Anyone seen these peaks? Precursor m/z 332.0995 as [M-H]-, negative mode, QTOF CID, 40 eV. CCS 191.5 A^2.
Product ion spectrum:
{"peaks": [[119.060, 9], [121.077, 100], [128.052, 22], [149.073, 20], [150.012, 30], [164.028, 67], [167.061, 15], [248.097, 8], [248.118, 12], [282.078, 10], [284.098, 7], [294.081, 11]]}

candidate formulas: C13H23Cl2F2NO2 (-1.8 ppm), C8H24N5O3PS2 (+2.9 ppm), C17H17ClFN3O (+7.1 ppm); 65 CHNOPSFCl formulas within 10 ppm
formula: C17H17ClFN3O
smiles: [nH]1nc2c(c1C(=O)NC1CC1c1c(F)cccc1Cl)CCCC2
